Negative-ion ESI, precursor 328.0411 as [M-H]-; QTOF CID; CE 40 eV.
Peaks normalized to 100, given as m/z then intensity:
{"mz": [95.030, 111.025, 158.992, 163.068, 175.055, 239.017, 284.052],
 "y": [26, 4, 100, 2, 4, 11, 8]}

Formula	C12H12FN3O5S
Name	2-fluoro-4-{[1-(2-hydroxyethyl)-1H-pyrazol-4-yl]sulfamoyl}benzoic acid
Smiles	O=C(O)c1ccc(S(=O)(=O)Nc2cnn(CCO)c2)cc1F
